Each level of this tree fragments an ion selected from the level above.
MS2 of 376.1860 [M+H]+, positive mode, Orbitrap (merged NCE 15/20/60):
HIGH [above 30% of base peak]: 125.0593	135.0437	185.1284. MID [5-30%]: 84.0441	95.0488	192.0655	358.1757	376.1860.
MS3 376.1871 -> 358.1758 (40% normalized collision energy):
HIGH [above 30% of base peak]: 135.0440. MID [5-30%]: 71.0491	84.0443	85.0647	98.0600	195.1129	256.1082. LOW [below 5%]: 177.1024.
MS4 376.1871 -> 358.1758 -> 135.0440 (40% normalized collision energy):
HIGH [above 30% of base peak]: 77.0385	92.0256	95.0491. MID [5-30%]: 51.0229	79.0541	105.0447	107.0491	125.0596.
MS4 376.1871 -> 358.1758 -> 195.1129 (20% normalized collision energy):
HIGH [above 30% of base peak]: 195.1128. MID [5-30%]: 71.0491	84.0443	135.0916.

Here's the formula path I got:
C19H26N3O5+ -(H2O)-> C19H24N3O4+ -(C11H17N3O2)-> C8H7O2+
C19H26N3O5+ -(H2O)-> C19H24N3O4+ -(C9H9NO2)-> C10H15N2O2+
Q: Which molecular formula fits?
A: C19H25N3O5
Q: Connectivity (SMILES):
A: COc1cccc(C(=O)NCC(=O)NC2CCC(=O)NC2C2CCCO2)c1
